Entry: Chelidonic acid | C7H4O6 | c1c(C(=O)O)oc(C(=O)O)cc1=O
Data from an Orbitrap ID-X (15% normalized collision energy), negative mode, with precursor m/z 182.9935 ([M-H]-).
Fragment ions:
- +++ [above 30% of base peak]: 67.018 [C4H3O-],139.003 [C6H3O4-]
- ++ [5-30%]: 41.003
